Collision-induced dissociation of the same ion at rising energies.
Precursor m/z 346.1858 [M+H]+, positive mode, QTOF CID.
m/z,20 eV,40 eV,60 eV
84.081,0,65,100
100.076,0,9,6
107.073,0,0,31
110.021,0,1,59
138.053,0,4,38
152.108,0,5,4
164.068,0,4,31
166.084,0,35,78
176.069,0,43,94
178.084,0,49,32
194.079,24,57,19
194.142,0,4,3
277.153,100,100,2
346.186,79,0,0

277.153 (C13H20F3N2O+) is most intense at low collision energy but is overtaken by 84.081 (C5H10N+) at high collision energy.
Q: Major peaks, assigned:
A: 277.153 C13H20F3N2O+; 194.079 C8H11F3NO+; 178.084 C8H11F3N+; 176.069 C8H9F3N+; 166.084 C7H11F3N+; 164.068 C7H9F3N+; 138.053 C5H7F3N+; 110.021 C3H3F3N+
Q: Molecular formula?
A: C15H22F3N5O
Q: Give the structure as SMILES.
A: C1CN(CC(F)(F)F)CCC1C(=O)N1CCCC1Cn1ccnn1
